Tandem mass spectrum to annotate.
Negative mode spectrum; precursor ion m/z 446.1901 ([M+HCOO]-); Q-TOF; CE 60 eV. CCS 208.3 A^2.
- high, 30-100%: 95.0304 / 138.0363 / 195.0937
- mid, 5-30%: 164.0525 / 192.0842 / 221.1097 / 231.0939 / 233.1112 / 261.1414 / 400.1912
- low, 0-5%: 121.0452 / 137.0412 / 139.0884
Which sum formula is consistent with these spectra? C22H25F2N3O2
Which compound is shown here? 4-fluoro-N-[1-({[1-(4-fluorophenyl)ethyl]carbamoyl}methyl)piperidin-4-yl]benzamide
In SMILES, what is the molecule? C1(NC(=O)c2ccc(F)cc2)CCN(CC(=O)NC(C)c2ccc(F)cc2)CC1
